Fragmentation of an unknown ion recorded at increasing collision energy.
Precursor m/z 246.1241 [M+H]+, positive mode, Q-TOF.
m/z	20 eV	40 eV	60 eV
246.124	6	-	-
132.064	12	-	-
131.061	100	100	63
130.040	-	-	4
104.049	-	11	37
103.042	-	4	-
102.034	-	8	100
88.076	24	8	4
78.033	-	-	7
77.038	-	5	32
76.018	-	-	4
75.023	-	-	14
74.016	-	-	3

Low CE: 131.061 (C8H7N2+) most intense. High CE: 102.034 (C7H4N+) most intense.
1. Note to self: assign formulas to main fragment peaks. 131.061 C8H7N2+; 104.049 C7H6N+; 102.034 C7H4N+; 88.076 C4H10NO+; 77.038 C6H5+; 75.023 C6H3+
2. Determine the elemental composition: C13H15N3O2
3. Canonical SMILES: N#Cc1ccc(NCC(=O)N2CCOCC2)cc1
